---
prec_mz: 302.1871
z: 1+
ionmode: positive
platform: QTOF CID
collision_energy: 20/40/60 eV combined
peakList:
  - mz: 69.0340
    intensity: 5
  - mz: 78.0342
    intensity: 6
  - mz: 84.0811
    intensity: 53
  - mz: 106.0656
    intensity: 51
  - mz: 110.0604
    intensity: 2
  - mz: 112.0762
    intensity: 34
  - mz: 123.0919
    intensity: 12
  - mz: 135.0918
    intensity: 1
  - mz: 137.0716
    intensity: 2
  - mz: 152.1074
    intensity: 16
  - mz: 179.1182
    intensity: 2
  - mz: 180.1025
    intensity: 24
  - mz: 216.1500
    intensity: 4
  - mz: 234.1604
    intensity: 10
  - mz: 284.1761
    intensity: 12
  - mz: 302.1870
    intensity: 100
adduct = [M+H]+
neutral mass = 301.1790
formula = C17H23N3O2
smiles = CC(NC(=O)C1CCCN(C(=O)C2CC2)C1)c1ccccn1
name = 1-cyclopropanecarbonyl-N-[1-(pyridin-2-yl)ethyl]piperidine-3-carboxamide
